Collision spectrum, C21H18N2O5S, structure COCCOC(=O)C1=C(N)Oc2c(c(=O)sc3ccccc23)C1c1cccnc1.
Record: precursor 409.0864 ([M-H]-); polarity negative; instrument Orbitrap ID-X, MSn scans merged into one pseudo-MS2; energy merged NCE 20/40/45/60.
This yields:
41.0030 , 33 (C2HO-); 56.9801 , 199; 65.9980 , 999 (C3NO-); 133.0112 , 533 (C8H5S-); 142.0498 , 916 (C6H8NO3-); 149.0059 , 296 (C8H5OS-); 177.0005 , 866 (C9H5O2S-); 249.0681 , 29; 409.0836 , 113 (C21H17N2O5S-)
